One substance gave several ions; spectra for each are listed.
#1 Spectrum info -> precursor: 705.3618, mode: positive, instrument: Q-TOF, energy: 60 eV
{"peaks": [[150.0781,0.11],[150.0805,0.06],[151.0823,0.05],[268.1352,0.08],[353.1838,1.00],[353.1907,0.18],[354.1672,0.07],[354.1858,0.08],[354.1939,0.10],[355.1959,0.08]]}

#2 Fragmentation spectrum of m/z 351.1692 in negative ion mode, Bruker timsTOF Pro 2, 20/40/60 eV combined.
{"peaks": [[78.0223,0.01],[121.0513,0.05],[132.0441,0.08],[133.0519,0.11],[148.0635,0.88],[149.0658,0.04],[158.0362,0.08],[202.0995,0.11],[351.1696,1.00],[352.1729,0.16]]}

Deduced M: 352.1773 from 705.3618 as [2M+H]+; 352.1765 from 351.1692 as [M-H]-.
Predicted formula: C17H20N8O. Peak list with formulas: from the [M-H]- precursor, 202.0995 C11H12N3O-, 158.0362 C8H4N3O-, 148.0635 C6H6N5-, 133.0519 C6H5N4-, 132.0441 C8H6NO-. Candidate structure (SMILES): c1(C)nnc2ccc(NC3CC(=O)N(C4CC4)C3c3ccnn3C)nn12.
